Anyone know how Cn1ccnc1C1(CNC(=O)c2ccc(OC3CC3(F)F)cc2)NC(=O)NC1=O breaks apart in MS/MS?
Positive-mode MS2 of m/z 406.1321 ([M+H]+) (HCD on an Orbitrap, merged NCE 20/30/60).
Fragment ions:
Small (≤ 5 %): 83.060,108.055,138.066,147.044,193.072. Medium (5–30 %): 51.004,406.132. Large (> 30 %): 77.019,110.071,121.028,181.072,197.041.
